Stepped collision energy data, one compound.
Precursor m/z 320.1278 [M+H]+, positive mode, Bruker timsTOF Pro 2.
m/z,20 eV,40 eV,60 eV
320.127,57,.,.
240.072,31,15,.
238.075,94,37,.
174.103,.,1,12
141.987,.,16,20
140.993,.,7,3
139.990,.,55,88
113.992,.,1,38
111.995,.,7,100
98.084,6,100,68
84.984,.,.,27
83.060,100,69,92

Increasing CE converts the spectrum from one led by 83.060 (C4H7N2+) to one led by 111.995 (C5H3ClN+).
FORMULA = C15H18ClN5O
SMILES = CN1CCN(C(=O)c2ccncc2Cl)CC1c1nccn1C
